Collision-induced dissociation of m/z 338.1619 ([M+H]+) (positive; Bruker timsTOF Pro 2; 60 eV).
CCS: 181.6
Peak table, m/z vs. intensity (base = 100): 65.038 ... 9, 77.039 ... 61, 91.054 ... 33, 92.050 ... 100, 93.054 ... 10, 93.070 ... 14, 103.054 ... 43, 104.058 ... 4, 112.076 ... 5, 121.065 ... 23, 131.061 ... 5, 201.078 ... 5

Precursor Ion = C18H20N5O2+
Fragments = 131.061 C8H7N2+, 121.065 C8H9O+, 103.054 C8H7+, 93.070 C7H9+, 92.050 C6H6N+, 91.054 C7H7+, 77.039 C6H5+, 65.038 C5H5+
Formula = C18H19N5O2
Smiles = CC(NC(=O)Nc1ccn(Cc2ccccn2)n1)c1cccc(O)c1
